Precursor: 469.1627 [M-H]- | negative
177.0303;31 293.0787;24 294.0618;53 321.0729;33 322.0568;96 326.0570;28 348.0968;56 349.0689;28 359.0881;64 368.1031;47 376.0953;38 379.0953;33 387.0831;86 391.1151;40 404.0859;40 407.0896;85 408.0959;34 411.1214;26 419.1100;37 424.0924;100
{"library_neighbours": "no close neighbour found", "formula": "C22H23FN6O5", "precursor_ion": "C22H22FN6O5-", "fragments": "419.1100 C20H15N6O5-, 391.1151 C19H15N6O4-, 359.0881 C18H11N6O3-", "smiles": "COc1cc(Nc2ncc(F)c(Nc3ccc4c(n3)NC(=O)C(C)(C)O4)n2)cc(OC)c1OC", "instrument": "Orbitrap ID-X", "collision_energy": "NCE 60%"}
